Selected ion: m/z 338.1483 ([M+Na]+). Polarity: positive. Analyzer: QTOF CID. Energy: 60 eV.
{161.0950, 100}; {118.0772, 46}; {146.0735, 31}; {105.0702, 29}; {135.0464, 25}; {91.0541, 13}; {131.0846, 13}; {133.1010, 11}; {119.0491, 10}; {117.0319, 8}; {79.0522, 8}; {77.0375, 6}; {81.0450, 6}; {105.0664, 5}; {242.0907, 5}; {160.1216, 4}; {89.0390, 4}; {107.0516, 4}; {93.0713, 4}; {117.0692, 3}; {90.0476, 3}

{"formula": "C17H21N3O3", "diagnostic_ions": "91.0541 = benzyl/tropylium; 77.0375 = phenyl", "smiles": "Cn1nccc1C(=O)NCc1cccc(C(=O)OC(C)(C)C)c1", "name": "tert-butyl 3-{[(1-methyl-1H-pyrazol-5-yl)formamido]methyl}benzoate"}
